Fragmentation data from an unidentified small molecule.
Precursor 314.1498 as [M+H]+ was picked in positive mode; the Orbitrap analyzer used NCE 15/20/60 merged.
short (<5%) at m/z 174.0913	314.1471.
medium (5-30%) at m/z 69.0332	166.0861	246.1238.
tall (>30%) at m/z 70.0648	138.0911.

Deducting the [M+H]+ adduct from the precursor gives 314.1498 - 1.0073 = 313.1425 Da.
Candidate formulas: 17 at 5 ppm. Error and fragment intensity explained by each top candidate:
C17H19N3O3 -0.4 ppm, 100%
C12H20ClN7O +2.4 ppm, 100%
C11H20N7O2P +2.9 ppm, 100%
Rather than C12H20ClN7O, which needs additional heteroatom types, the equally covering C17H19N3O3 is selected (-0.4 ppm, RDBE 10).
Taking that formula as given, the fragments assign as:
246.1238 C13H16N3O2+, loss of C4H4O
138.0911 C8H12NO+, loss of C9H8N2O2
70.0648 C4H8N+, loss of C13H12N2O3; pyrrolinium (proline/pyrrolidine immonium)
69.0332 C4H5O+, loss of C13H15N3O2
Q: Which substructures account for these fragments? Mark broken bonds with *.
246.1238 *N1CCCC1c1nc(-c2ccc(OC)cc2)no1
138.0911 *C1CCCN1C(=O)C1CC1
70.0648 *C1CCCN1*
69.0332 *C(=O)C1CC1
It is 5-(1-CYCLOPROPANECARBONYLPYRROLIDIN-2-YL)-3-(4-METHOXYPHENYL)-1,2,4-OXADIAZOLE, C17H19N3O3; SMILES string COc1ccc(-c2noc(C3CCCN3C(=O)C3CC3)n2)cc1.
